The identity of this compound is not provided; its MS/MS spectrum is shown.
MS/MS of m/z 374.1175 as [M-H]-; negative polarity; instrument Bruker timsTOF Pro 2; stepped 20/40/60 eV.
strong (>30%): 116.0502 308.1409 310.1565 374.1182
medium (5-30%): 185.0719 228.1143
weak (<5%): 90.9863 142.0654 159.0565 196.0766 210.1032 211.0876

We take [M-H]-, so the intact neutral weighs 374.1175 + 1.0073 = 375.1248 Da.
10 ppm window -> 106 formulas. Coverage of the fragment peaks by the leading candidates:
C13H22ClN7O2S +0.9 ppm, 98%
C18H21N3O4S -1.3 ppm, 100%
C12H22N7O3PS +1.4 ppm, 100%
C11H18FN9O3S +2.8 ppm, 100%
C11H21N9O2S2 -3.2 ppm, 98%
Coverage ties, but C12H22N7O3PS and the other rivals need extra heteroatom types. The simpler C18H21N3O4S is right (-1.3 ppm; RDBE 10).
Fragment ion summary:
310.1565 C18H20N3O2-, loss of sulfur dioxide (O2S)
308.1409 C18H18N3O2-, loss of H2O2S
228.1143 C13H14N3O-, loss of C5H6O3S
196.0766 C13H10NO-, loss of C5H10N2O3S
185.0719 C11H9N2O-, loss of C7H11NO3S
116.0502 C8H6N-, loss of C10H14N2O4S
90.9863 C2H3O2S-, loss of C16H17N3O2
Fragment-to-structure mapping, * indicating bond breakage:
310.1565 *CCC(C*)C(=O)N1CCN(C(=O)c2cc3ccccc3[nH]2)CC1
308.1409 *CCC(C*)C(=O)N1CCN(C(=O)c2cc3ccccc3[nH]2)CC1
228.1143 *N1CCN(C(=O)c2cc3ccccc3[nH]2)CC1
116.0502 *c1cc2ccccc2[nH]1
Solution: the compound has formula C18H21N3O4S and SMILES O=C(c1cc2ccccc2[nH]1)N1CCN(C(=O)C2CCS(=O)(=O)C2)CC1.
Note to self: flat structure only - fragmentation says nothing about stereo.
